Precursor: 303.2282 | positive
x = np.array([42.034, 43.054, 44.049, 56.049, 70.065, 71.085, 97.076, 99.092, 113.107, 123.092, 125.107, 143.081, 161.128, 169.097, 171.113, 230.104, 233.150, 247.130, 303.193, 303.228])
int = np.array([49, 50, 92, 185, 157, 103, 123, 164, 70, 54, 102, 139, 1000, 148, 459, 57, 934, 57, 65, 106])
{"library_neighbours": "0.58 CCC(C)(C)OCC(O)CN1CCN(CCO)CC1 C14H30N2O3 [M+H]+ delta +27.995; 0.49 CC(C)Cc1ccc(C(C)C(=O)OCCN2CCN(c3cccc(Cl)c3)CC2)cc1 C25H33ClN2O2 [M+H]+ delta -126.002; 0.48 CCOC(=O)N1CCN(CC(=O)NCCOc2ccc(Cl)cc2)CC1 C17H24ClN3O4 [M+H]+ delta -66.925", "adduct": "[M+H]+", "neutral_mass": "302.2206", "formula": "C15H30N2O4", "precursor_ion": "C15H31N2O4+", "groups": "alcohol, tertiary amine, carbamate, piperazine", "smiles": "C1CN(C(=O)OCC)CCN1CC(O)COC(C)(C)CC", "instrument": "Orbitrap ID-X, MSn scans merged into one pseudo-MS2", "collision_energy": "merged NCE 20/30/40/60"}
